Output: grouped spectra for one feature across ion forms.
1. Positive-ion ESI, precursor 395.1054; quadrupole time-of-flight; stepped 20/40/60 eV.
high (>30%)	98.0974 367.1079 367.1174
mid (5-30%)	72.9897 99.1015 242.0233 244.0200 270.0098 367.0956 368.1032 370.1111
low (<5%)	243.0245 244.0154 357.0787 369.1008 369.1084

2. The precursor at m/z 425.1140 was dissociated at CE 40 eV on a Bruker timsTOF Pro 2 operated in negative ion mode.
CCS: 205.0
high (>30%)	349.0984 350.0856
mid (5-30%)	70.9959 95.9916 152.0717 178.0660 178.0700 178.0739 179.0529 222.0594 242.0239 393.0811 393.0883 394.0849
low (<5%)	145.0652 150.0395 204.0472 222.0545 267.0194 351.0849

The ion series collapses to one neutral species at 426.1243 from 395.1054 as [M+H-CH3OH]+, 426.1213 from 425.1140 as [M-H]-.
FORMULA: C20H21F3N2O3S
FRAGMENTS: from the [M-H]- precursor, 393.0883 C19H16F3N2O2S-, 349.0984 C18H16F3N2S-, 152.0717 C8H10NO2-, 95.9916 C4H2NS-
SMILES: COC(=O)C1(NC(=O)Cc2csc(-c3ccc(C(F)(F)F)cc3)n2)CCCCC1
